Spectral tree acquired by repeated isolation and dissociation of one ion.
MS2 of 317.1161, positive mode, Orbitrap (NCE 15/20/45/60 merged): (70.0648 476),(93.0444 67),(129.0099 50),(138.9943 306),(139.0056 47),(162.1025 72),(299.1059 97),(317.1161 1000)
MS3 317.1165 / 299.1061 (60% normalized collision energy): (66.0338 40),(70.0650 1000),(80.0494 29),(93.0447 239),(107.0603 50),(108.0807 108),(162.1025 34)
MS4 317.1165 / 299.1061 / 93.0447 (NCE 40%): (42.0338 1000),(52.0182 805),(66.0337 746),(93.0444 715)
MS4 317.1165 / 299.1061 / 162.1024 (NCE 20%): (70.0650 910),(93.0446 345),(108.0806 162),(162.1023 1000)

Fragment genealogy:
C16H18ClN4O+, minus H2O gives C16H16ClN4+, minus C11H11ClN2 gives C5H5N2+
C16H18ClN4O+, minus H2O gives C16H16ClN4+, minus C7H4ClN gives C9H12N3+
- State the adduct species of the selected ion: [M+H]+
- What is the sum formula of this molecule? C16H17ClN4O
- Any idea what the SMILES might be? O=C(NCc1nccc(N2CCCC2)n1)c1cccc(Cl)c1
